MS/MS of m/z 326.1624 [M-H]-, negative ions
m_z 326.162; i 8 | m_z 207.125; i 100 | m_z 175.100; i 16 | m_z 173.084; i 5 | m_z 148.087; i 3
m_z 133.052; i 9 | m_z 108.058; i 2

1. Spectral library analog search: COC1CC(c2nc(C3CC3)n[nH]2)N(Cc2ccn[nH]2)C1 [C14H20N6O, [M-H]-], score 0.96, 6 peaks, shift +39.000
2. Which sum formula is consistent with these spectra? C17H21N5O2
3. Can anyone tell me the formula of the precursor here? C17H20N5O2-
4. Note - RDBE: 10
5. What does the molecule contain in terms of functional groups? amide; methoxy; pyridine; pyrrolidine
6. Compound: 1-[(2S,4R)-2-(3-cyclopropyl-1H-1,2,4-triazol-5-yl)-4-methoxypyrrolidin-1-yl]-2-(pyridin-3-yl)ethan-1-one
7. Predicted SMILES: COC1CC(c2nc(C3CC3)n[nH]2)N(C(=O)Cc2cccnc2)C1
8. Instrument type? Bruker timsTOF Pro 2
9. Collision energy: 20/40/60 eV combined
10. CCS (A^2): 180.4
